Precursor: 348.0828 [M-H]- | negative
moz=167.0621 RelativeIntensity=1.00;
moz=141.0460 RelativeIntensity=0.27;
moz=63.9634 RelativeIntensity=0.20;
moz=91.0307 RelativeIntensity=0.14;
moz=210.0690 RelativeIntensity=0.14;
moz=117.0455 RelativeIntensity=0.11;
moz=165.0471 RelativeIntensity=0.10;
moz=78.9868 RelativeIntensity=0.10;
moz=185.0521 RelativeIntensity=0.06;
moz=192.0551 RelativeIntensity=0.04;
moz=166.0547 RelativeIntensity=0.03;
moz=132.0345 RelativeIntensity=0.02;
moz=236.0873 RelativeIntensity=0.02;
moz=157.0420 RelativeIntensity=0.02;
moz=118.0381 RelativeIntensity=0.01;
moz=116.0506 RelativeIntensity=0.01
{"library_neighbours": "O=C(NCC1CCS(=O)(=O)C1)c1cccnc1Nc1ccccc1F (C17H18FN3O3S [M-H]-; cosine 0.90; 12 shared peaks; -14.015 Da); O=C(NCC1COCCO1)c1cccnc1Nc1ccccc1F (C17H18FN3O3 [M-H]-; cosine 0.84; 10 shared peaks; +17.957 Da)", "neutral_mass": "349.0896", "formula": "C16H16FN3O3S", "precursor_ion": "C16H15FN3O3S-", "fragments": "192.0551 C12H6N3-, 185.0521 C11H6FN2-, 141.0460 C9H5N2-, 117.0455 C7H5N2-, 91.0307 C5H3N2-, 78.9868 CH3O2S-, 63.9634 O2S-", "groups": "amide; sulfone; aniline nitrogen; benzene ring; pyridine; aryl fluoride", "smiles": "O=C(NC1CCS(=O)(=O)C1)c1cccnc1Nc1ccccc1F", "name": "N-(1,1-dioxo-1lambda6-thiolan-3-yl)-2-[(2-fluorophenyl)amino]pyridine-3-carboxamide", "instrument": "Bruker timsTOF Pro 2", "collision_energy": "60 eV", "ccs": "179.0"}
